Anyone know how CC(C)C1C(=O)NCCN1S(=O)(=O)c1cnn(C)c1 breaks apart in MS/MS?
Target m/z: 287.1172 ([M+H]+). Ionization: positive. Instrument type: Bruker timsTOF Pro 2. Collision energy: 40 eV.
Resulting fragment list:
259.125 2 C10H19N4O2S+
188.050 10 C6H10N3O2S+
177.069 3 C6H13N2O2S+
145.007 100 C4H5N2O2S+
114.115 2 C6H14N2+
98.086 2 C5H10N2+
97.040 7 C4H5N2O+
84.081 35 C5H10N+
